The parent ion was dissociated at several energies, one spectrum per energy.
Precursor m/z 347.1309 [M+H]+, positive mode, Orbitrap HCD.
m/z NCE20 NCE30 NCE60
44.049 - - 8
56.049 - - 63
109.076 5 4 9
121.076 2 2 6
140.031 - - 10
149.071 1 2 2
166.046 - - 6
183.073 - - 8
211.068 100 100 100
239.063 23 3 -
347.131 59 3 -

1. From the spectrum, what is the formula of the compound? C17H16F2N4O2
2. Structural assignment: Cc1ccnc(NC(=O)CN2CCN(c3ccc(F)c(F)c3)C2=O)c1
